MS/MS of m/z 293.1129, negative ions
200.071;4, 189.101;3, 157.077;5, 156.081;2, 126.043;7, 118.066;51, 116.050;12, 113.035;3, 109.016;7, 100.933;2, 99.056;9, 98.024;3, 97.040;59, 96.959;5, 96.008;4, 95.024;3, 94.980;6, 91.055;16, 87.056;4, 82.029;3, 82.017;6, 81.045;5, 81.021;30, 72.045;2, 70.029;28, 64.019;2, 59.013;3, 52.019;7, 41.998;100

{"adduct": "[M-H]-", "neutral_mass": "294.1216", "formula": "C14H18N2O5", "fragments": "118.066 C8H8N-, 97.040 C4H5N2O-, 81.021 C4H3NO-, 70.029 C3H4NO-, 41.998 CNO-", "class": "Carboxylic acids and derivatives / Amino acids, peptides, and analogues", "groups": "carboxylic acid; ester; amide; methoxy; primary amine; benzene ring", "name": "aspartame", "smiles": "N(C(=O)C(N)CC(=O)O)C(Cc1ccccc1)C(=O)OC", "instrument": "Orbitrap ID-X", "collision_energy": "NCE 60%"}
